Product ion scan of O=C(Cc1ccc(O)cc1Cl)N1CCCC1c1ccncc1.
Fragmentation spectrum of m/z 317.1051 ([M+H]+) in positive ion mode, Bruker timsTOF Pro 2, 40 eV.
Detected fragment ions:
[70.0659,12%] = C4H8N+ | [79.0421,7%] = C5H5N+ | [80.0503,48%] = C5H6N+ | [106.0656,5%] = C7H8N+ | [120.0700,3%] | [120.0814,6%] = C8H10N+ | [121.0761,14%] = C7H9N2+ | [132.0811,5%] = C9H10N+ | [141.0105,100%] = C7H6ClO+ | [147.0921,10%] = C9H11N2+ | [148.0636,18%] = C8H8N2O+ | [148.0994,4%] = C9H12N2+ | [149.1080,14%] = C9H13N2+ | [317.1050,27%] = C17H18ClN2O2+
